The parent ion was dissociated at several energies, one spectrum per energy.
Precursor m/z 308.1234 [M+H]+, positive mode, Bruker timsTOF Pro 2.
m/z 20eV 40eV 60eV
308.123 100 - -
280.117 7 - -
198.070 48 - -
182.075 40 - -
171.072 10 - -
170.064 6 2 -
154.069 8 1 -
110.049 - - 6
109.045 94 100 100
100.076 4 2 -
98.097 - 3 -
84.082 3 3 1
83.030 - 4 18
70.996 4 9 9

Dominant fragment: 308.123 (C15H19FN3OS+) at low energy, 109.045 (C7H6F+) at high energy.
Annotate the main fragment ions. 198.070 C8H12N3OS+; 109.045 C7H6F+
Predicted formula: C15H18FN3OS
Putative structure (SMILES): Fc1ccc(COC2CCN(Cc3csnn3)CC2)cc1
